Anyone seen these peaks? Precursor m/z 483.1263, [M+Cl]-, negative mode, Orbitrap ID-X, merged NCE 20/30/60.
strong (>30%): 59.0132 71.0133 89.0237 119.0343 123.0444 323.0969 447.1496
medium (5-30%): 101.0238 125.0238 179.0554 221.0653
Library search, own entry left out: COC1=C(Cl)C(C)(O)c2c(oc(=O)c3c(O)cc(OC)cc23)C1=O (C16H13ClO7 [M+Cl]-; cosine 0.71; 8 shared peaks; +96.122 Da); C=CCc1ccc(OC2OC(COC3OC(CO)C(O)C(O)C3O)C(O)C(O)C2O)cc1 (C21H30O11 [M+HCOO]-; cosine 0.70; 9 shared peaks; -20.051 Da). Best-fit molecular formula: C19H28O12. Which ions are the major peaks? 447.1496 C19H27O12-; 323.0969 C12H19O10-; 59.0132 C2H3O2-. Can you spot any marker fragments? 59.0132 = acetate or sugar cross-ring ion. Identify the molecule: Orcinol gentiobioside. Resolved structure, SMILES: Cc1cc(O)cc(OC2OC(COC3OC(CO)C(O)C(O)C3O)C(O)C(O)C2O)c1. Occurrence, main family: Hypoxidaceae.
